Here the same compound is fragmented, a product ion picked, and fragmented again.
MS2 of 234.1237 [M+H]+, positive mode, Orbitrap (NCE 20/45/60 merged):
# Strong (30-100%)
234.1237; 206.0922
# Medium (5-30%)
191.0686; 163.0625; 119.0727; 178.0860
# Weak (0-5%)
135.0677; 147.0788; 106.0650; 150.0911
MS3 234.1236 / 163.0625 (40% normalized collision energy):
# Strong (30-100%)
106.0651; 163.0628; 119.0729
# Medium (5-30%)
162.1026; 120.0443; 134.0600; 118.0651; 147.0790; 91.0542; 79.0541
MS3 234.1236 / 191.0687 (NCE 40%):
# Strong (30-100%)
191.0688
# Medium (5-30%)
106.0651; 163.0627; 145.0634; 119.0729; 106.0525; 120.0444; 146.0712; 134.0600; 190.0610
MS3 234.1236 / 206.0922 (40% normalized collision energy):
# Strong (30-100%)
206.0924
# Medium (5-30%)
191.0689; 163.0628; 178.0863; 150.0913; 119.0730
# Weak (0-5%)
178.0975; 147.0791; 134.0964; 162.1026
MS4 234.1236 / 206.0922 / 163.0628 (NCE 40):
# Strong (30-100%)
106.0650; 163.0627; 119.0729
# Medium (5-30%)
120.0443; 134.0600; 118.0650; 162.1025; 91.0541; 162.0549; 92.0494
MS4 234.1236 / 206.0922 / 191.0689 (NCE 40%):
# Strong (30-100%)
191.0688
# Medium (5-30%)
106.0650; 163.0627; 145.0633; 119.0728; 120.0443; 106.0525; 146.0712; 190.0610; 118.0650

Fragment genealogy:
C12H16N3O2+, minus C3H7 gives C9H9N3O2+
C12H16N3O2+, minus C2H4 gives C10H12N3O2+, minus CH3N2 gives C9H9NO2+
C12H16N3O2+, minus C2H4 gives C10H12N3O2+, minus CH3 gives C9H9N3O2+
Assigned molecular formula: C12H15N3O2. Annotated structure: CCc1cc(C(=O)O)c2c(C)nn(CC)c2n1.
